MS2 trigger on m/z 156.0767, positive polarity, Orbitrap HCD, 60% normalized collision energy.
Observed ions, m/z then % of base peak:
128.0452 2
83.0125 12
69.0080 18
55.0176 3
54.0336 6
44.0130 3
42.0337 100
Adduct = [M+H]+
Formula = C6H9N3O2
Smiles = n1nn(CC)c(C(=O)O)c1C
Name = 1-ethyl-4-methyl-1H-1,2,3-triazole-5-carboxylic acid
